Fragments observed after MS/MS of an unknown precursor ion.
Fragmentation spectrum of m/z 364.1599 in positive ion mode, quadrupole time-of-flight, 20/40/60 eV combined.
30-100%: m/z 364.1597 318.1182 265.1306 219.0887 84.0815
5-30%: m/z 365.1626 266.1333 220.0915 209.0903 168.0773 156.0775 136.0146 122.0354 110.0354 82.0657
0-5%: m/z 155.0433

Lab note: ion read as [M+H]+, so M = 364.1599 - 1.0073 = 363.1526 Da.
Accurate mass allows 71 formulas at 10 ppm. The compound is C14H20F3N5O3 (+2.2 ppm, 6 rings plus double bonds).
Peak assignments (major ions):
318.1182 C12H15F3N5O2+, loss of ethanol (C2H6O)
265.1306 C12H17N4O3+, loss of C2H4F3N
209.0903 C8H12F3N2O+, loss of C6H9N3O2
136.0146 C5H2N3O2+, loss of C9H19F3N2O
110.0354 C4H4N3O+, loss of C10H17F3N2O2
84.0815 C5H10N+, loss of C9H11F3N4O3; tetrahydropyridinium (piperidine type)
82.0657 C5H8N+, loss of C9H13F3N4O3
Product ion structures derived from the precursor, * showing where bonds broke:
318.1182 *C(=O)c1c[nH]n(C2CCN(C(=O)NCC(F)(F)F)CC2)c1=N
265.1306 *C(=O)N1CCC(n2[nH]cc(C(=O)OCC)c2=N)CC1
209.0903 *C1CCN(C(=O)NCC(F)(F)F)CC1
136.0146 *COC(=O)c1c[nH]n(*)c1=N
We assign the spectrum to ethyl 3-imino-2-{1-[(2,2,2-trifluoroethyl)carbamoyl]piperidin-4-yl}-2,3-dihydro-1H-pyrazole-4-carboxylate, formula C14H20F3N5O3, SMILES CCOC(=O)c1c[nH]n(C2CCN(C(=O)NCC(F)(F)F)CC2)c1=N.
